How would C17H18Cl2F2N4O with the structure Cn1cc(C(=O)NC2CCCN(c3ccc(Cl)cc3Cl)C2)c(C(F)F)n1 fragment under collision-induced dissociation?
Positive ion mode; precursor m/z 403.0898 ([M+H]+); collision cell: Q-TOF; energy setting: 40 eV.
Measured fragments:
m/z:
228.035 159.037 242.110 200.003 171.972 173.988 193.066 185.988 192.058
Relative intensity:
100 66 20 10 8 7 4 3 2
label:
[C11H12Cl2N+] [C6H5F2N2O+] - [C9H8Cl2N+] [C7H4Cl2N+] [C7H6Cl2N+] - - [C11H11ClN+]
